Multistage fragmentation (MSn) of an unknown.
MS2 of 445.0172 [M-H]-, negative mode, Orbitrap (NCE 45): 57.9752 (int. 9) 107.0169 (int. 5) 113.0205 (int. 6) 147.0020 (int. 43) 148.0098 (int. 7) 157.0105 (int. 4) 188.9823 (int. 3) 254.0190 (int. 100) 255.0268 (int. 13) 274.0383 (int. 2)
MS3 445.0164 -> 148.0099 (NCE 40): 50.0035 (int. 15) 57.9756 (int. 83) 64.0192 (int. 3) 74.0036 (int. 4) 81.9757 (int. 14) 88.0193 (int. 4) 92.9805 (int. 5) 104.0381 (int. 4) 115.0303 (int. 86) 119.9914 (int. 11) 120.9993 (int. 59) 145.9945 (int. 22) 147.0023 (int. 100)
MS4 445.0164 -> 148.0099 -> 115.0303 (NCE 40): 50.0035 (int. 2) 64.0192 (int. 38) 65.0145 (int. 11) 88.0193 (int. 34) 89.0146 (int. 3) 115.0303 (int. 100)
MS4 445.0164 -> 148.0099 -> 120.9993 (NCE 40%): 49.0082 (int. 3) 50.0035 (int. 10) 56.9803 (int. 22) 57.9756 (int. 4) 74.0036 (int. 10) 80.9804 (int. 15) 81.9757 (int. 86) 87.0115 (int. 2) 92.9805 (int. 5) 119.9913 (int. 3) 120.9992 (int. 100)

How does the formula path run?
C17H15F2N2O4S3- -(C10H11F2O4S2)-> C7H4N2S- -(HS)-> C7H3N2-
C17H15F2N2O4S3- -(C10H11F2O4S2)-> C7H4N2S- -(CHN)-> C6H3NS-
1. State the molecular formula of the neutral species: C17H16F2N2O4S3
2. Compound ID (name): 1-(3,5-DIFLUOROPHENYL)-N-[2-(PROPANE-1-SULFONYL)-1,3-BENZOTHIAZOL-6-YL]METHANESULFONAMIDE
3. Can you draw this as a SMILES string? CCCS(=O)(=O)c1nc2ccc(NS(=O)(=O)Cc3cc(F)cc(F)c3)cc2s1
